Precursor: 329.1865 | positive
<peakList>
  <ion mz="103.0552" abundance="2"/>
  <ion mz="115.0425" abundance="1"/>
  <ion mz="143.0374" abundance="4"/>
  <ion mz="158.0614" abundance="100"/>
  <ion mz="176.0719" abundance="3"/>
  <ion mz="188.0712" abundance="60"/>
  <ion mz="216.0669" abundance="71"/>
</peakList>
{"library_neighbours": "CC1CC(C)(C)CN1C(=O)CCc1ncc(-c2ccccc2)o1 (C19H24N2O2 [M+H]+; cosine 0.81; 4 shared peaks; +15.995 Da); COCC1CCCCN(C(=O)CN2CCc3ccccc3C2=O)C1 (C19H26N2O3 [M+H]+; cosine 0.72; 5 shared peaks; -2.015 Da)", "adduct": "[M+H]+", "formula": "C19H24N2O3", "precursor_ion": "C19H25N2O3+", "fragments": "216.0669 C12H10NO3+, 188.0712 C11H10NO2+, 176.0719 C10H10NO2+, 158.0614 C10H8NO+, 143.0374 C9H5NO+", "name": "N-cycloheptyl-2-(7-methoxy-1-oxo-1,2-dihydroisoquinolin-2-yl)acetamide", "smiles": "COc1ccc2ccn(CC(=O)NC3CCCCCC3)c(=O)c2c1", "instrument": "Bruker timsTOF Pro 2", "collision_energy": "stepped 20/40/60 eV", "ccs": "185.6"}
